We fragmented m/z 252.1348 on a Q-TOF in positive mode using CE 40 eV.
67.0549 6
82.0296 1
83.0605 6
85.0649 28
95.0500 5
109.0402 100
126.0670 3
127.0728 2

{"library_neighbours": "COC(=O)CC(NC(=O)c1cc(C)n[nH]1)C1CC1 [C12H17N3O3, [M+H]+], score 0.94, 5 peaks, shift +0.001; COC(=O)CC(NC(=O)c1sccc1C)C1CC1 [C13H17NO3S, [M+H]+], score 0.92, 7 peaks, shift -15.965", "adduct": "[M+H]+", "formula": "C12H17N3O3", "fragments": "109.0402 C5H5N2O+; 95.0500 C6H7O+; 85.0649 C5H9O+; 83.0605 C4H7N2+; 67.0549 C5H7+", "smiles": "O(C)C(=O)CC(NC(=O)c1cn[nH]c1C)C1CC1", "name": "methyl 3-cyclopropyl-3-[(5-methyl-1H-pyrazol-4-yl)formamido]propanoate"}
